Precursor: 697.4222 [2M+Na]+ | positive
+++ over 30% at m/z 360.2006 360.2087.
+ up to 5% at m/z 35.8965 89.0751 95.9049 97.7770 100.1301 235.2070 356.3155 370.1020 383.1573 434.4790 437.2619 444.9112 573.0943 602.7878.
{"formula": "C18H28FN3O2", "precursor_ion": "C36H56F2N6NaO4+", "rdbe": "6", "smiles": "COCC1CCCN(C(=O)NCC(c2ccc(F)cc2)N(C)C)C1", "name": "N-[2-(dimethylamino)-2-(4-fluorophenyl)ethyl]-3-(methoxymethyl)piperidine-1-carboxamide", "instrument": "Bruker timsTOF Pro 2", "collision_energy": "20 eV", "ccs": "255.0"}
